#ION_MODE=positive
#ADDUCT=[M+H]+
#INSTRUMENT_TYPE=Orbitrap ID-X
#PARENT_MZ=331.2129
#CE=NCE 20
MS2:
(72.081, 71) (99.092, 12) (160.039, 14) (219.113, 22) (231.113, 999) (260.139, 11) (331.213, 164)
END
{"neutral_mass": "330.2056", "fragments": "231.113 C13H15N2O2+, 72.081 C4H10N+", "formula": "C18H26N4O2", "smiles": "N1(C(=O)NCc2ccc(C(=O)N3CCN(C)CC3)cc2)CCCC1"}
